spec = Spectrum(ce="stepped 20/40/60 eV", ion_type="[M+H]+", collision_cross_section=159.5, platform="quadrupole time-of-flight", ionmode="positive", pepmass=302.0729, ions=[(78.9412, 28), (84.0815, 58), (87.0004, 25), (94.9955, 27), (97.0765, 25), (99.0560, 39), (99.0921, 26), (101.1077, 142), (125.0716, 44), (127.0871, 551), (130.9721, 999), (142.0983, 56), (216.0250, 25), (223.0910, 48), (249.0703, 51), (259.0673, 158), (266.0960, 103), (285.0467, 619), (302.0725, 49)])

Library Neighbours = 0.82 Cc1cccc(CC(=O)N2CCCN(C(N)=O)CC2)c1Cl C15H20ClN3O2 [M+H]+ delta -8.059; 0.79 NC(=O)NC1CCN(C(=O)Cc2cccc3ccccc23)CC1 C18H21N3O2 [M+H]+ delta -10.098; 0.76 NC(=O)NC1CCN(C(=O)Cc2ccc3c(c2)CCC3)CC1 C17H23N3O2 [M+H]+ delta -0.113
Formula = C12H16ClN3O2S
Fragments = 285.0467 C12H14ClN2O2S+; 259.0673 C11H16ClN2OS+; 130.9721 C5H4ClS+; 127.0871 C6H11N2O+; 101.1077 C5H13N2+
Smiles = NC(=O)N1CCCN(C(=O)Cc2ccc(Cl)s2)CC1
